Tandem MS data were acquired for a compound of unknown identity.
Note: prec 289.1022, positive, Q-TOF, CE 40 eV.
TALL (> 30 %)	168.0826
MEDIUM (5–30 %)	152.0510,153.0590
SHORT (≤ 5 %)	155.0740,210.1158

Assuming [M+H]+, what neutral mass results? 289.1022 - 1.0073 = 288.0949 Da.
Accurate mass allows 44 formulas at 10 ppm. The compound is C12H17FN2O3S (+1.8 ppm, 5 rings plus double bonds).
Fragment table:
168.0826 C9H11FNO+, loss of C3H7NO2S
152.0510 C8H7FNO+, loss of C4H11NO2S
Best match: COc1cc(F)ccc1N1CCN(S(C)(=O)=O)CC1 [C12H17FN2O3S]
